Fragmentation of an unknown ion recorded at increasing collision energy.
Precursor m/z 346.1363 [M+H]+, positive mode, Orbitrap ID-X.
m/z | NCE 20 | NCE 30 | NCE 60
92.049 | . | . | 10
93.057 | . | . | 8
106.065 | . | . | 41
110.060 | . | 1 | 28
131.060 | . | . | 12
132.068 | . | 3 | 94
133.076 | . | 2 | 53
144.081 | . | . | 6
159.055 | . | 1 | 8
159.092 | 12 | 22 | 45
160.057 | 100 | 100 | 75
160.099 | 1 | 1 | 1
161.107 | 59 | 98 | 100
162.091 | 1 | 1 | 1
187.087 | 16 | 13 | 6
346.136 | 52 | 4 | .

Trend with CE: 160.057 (C7H8F2NO+) dominant early, 161.107 (C10H13N2+) dominant late.
Question: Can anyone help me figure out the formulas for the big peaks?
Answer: 187.087 C11H11N2O+; 161.107 C10H13N2+; 160.057 C7H8F2NO+; 159.092 C10H11N2+; 133.076 C8H9N2+; 132.068 C8H8N2+; 131.060 C8H7N2+; 110.060 C6H8NO+
Question: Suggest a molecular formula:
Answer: C18H17F2N3O2
Question: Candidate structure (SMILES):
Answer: CCn1cc(NC(=O)Nc2ccc(OC(F)F)cc2)c2ccccc21
